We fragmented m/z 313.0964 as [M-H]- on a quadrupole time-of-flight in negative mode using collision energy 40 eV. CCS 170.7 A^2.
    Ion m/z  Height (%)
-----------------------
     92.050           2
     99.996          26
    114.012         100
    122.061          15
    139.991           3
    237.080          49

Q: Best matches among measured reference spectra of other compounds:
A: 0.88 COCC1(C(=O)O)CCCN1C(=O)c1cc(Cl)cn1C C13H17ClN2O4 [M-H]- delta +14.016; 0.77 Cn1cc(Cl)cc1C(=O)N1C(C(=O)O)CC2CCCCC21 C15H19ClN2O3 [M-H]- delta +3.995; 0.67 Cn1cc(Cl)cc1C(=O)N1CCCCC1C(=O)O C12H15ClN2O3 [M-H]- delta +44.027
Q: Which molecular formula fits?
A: C14H19ClN2O4
Q: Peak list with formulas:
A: 237.080 C12H14ClN2O-, 114.012 C5H5ClN-, 99.996 C4H3ClN-
Q: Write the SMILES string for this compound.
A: COCC1(C(=O)O)CCCN(C(=O)c2cc(Cl)cn2C)C1
Q: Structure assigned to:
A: 1-(4-chloro-1-methyl-1H-pyrrole-2-carbonyl)-3-(methoxymethyl)piperidine-3-carboxylic acid
